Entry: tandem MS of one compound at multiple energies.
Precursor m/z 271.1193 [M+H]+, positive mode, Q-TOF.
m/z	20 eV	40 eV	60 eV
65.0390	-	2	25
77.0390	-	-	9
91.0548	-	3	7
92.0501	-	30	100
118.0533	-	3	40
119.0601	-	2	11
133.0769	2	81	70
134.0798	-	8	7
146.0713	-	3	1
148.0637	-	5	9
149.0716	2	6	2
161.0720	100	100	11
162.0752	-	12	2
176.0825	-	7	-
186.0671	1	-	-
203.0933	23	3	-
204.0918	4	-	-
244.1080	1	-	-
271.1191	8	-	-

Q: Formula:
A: C14H14N4O2
Q: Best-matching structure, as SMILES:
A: Cn1c(=O)n(Cc2noc(C3CC3)n2)c2ccccc21
